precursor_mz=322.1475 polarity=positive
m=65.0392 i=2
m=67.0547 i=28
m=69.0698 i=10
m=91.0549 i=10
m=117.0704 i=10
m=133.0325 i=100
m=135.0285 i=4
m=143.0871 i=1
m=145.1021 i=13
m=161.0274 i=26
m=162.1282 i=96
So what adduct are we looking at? [M+H]+
Q: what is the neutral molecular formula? C17H23NO3S
Key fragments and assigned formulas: 162.1282 C11H16N+, 161.0274 C6H9O3S+, 145.1021 C11H13+, 133.0325 C5H9O2S+, 67.0547 C5H7+
Substructure-indicative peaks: 91.0549 = benzyl/tropylium
What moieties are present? amide, sulfone, benzene ring, pyrrolidine
Please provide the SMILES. O=C(C1CCS(=O)(=O)CC1)N1CCC(Cc2ccccc2)C1
Instrument: Bruker timsTOF Pro 2
Which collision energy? 40 eV
CCS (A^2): 174.6
